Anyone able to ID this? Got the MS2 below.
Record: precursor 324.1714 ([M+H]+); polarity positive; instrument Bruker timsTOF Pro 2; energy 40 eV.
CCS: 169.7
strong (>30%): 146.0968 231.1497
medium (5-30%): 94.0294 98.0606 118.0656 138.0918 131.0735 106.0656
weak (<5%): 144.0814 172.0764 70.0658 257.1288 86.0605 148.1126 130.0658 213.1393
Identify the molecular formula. C19H21N3O2. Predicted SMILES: O=C1CCCN1CCC1CN(C(=O)c2ccc[nH]2)c2ccccc21.
